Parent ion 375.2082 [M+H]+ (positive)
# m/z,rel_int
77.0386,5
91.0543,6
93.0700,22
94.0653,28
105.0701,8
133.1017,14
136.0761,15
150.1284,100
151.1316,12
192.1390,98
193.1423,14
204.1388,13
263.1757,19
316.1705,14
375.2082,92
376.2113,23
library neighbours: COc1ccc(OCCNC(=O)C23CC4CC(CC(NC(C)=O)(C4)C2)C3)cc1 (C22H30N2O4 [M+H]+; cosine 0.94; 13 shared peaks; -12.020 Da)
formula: C21H27FN2O3
groups: amide; benzene ring; aryl fluoride
smiles: C12CC3CC(NC(C)=O)(C1)CC(C(=O)NCCOc1ccccc1F)(C2)C3
instrument: Bruker timsTOF Pro 2
collision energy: 20/40/60 eV combined
ccs: 193.4
